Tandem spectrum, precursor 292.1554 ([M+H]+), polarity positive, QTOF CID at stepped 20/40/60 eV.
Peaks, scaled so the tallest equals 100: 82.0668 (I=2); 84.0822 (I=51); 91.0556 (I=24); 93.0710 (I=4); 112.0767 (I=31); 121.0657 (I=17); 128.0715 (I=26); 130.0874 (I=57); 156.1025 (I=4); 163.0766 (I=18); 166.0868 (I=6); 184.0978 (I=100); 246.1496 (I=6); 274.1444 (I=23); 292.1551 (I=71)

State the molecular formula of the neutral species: C16H21NO4
SMILES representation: Cc1cccc(OCCC(=O)N2CCCC(C(=O)O)C2)c1
